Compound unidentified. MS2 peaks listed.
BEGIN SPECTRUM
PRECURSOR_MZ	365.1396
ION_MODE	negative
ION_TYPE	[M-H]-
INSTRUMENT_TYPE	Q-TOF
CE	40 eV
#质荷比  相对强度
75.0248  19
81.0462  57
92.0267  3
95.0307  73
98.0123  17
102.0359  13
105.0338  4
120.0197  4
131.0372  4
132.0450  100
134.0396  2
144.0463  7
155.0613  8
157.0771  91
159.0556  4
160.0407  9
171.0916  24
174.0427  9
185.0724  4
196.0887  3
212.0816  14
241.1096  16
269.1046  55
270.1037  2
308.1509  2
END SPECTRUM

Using [M-H]-, the arithmetic 365.1396 + 1.0073 gives 366.1469 Da for M.
At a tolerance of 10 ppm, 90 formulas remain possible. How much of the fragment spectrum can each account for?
C13H16F2N10O -2.1 ppm, 95%
C15H20ClFN8 -4.0 ppm, 95%
C20H19FN4O2 -6.4 ppm, 100%
C20H19FN4O2 was retained as the molecular formula: -6.4 ppm, RDBE 13, best fragment agreement.
Product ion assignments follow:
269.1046 C14H13N4O2-, loss of C6H5F
171.0916 C11H11N2-, loss of C9H7FN2O2
157.0771 C10H9N2-, loss of C10H9FN2O2
132.0450 C8H6NO-, loss of C12H12FN3O
98.0123 C3H2N2O2-, loss of C17H16FN2
95.0307 C6H4F-, loss of C14H14N4O2
81.0462 C4H5N2-, loss of C16H13FN2O2
Putative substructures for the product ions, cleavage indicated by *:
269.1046 *C(=O)NCC(=O)NCc1ccccc1-n1ccnc1C
171.0916 *Cc1ccccc1-n1ccnc1C
157.0771 *c1ccccc1-n1ccnc1C
98.0123 *NC(=O)CNC(*)=O
Solution: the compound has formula C20H19FN4O2 and SMILES Cc1nccn1-c1ccccc1CNC(=O)CNC(=O)c1ccccc1F.
